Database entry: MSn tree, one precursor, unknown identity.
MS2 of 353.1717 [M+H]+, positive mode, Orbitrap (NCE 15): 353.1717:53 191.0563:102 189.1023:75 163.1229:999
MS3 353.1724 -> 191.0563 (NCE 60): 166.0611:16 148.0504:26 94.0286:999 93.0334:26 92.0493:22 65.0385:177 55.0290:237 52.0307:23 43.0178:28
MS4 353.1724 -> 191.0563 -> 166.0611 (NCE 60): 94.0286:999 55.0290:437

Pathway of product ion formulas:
C18H21N6O2+ -(C10H14N2)-> C8H7N4O2+
{"formula": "C18H20N6O2", "smiles": "O=C(NCc1nc(-c2ccco2)n[nH]1)N1CCC(c2ccccn2)CC1"}
